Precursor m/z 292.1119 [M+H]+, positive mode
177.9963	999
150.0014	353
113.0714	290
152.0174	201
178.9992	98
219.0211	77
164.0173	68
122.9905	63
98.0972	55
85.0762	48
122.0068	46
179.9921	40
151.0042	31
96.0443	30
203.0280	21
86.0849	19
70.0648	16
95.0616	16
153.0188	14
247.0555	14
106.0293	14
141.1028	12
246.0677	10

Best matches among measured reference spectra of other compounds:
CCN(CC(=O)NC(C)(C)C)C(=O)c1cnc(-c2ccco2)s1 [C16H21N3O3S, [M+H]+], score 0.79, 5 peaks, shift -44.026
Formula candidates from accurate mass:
C14H17N3O2S (+1.6 ppm), C13H19ClFNO3 (+3.0 ppm), C9H18ClN7S (+4.6 ppm); 36 CHNOPSFCl formulas within 10 ppm
Best-fit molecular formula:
C14H17N3O2S
MS2 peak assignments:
177.9963 C8H4NO2S+, 164.0173 C8H6NOS+, 152.0174 C7H6NOS+, 150.0014 C7H4NOS+, 122.0068 C6H4NS+, 113.0714 C5H9N2O+, 98.0972 C6H12N+, 85.0762 C4H9N2+
Best-matching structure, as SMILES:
CN(C)C1CCN(C(=O)c2nc3ccc(O)cc3s2)C1
What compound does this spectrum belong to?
2-[3-(dimethylamino)pyrrolidine-1-carbonyl]-1,3-benzothiazol-6-ol
Which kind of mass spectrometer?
Bruker timsTOF Pro 2
Which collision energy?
40 eV
Collision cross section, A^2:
166.1
